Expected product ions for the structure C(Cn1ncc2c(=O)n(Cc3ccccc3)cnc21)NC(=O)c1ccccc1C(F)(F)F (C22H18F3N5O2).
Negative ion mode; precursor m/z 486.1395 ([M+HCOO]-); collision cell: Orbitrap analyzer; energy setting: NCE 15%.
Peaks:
44.998 100
225.078 22
440.134 23
